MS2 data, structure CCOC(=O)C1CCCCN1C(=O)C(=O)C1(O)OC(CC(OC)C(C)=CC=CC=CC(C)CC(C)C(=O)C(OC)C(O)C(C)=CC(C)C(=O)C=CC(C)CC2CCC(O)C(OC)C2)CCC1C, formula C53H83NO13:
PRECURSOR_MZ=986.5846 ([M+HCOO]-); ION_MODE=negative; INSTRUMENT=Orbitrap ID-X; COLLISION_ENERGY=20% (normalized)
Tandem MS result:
abundant: m/z 321.2055 [C19H29O4-]
less abundant: m/z 97.0651 [C6H9O-], 168.0656, 240.0867 [C11H14NO5-], 261.1846, 496.3063, 528.3314 [C31H46NO6-], 572.3223 [C32H46NO8-], 618.3629 [C34H52NO9-]
low abundance: m/z 101.0605 [C5H9O2-], 321.1621, 321.2498, 464.2780, 544.3281
